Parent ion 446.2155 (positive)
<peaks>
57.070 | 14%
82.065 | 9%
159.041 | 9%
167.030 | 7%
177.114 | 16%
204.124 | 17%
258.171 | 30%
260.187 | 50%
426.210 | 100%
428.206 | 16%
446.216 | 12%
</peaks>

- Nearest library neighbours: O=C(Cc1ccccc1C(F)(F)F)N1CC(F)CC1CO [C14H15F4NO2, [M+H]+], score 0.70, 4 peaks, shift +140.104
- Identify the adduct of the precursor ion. [M+H]+
- Give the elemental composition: C23H26F3N5O
- Any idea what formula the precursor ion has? C23H27F3N5O+
- Identify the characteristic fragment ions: 57.070 = butyl cation
- What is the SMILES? CC(C)(C)c1ccc2nnc(C3CCN(C(=O)Cc4cccc(C(F)(F)F)c4)CC3)n2n1
- Instrument: Orbitrap ID-X
- Energy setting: NCE 45
